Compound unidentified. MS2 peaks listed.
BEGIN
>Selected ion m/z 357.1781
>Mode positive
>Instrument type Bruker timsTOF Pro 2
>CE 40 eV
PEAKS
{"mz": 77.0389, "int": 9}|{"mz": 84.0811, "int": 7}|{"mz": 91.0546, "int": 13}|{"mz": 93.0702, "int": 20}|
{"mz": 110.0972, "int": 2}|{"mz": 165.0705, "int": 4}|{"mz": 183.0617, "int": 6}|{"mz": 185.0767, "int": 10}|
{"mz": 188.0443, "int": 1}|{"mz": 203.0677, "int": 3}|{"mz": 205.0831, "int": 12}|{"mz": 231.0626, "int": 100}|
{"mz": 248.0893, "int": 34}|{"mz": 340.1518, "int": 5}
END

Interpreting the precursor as [M+H]+ gives M = 357.1781 - 1.0073, i.e. 356.1708 Da.
Of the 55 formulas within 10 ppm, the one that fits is C21H22F2N2O (+2.3 ppm, RDBE 11).
Peak-by-peak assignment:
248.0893 C14H12F2NO+, loss of C7H11N
231.0626 C14H9F2O+, loss of C7H14N2
205.0831 C13H11F2+, loss of C8H12N2O
185.0767 C13H10F+, loss of C8H13FN2O
93.0702 C7H9+, loss of C14H14F2N2O
91.0546 C7H7+, loss of C14H16F2N2O
77.0389 C6H5+, loss of C15H18F2N2O; phenyl
Bond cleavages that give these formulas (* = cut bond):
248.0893 *NC(=O)c1ccc(-c2ccc(F)cc2C)c(F)c1
231.0626 *C(=O)c1ccc(-c2ccc(F)cc2C)c(F)c1
205.0831 *c1ccc(-c2ccc(F)cc2C)c(F)c1
93.0702 *c1ccc(*)c(C)c1
Final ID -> C12CCC(CC(NC(=O)c3ccc(-c4ccc(F)cc4C)c(F)c3)C1)N2 | C21H22F2N2O
